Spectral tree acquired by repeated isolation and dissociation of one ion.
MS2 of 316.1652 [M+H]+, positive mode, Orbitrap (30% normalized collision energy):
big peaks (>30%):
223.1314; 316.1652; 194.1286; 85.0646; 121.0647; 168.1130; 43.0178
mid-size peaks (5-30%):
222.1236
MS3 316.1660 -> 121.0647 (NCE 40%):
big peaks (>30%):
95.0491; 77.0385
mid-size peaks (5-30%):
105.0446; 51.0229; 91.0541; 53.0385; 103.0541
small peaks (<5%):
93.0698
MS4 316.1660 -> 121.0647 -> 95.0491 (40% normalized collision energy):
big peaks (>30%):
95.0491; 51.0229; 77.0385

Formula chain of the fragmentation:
C17H22N3O3+ -(C9H13N3O2)-> C8H9O+ -(C2H2)-> C6H7O+
1. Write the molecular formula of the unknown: C17H21N3O3
2. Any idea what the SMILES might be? CC(Oc1ccccc1)C(=O)Nc1cnn(CC2CCCO2)c1
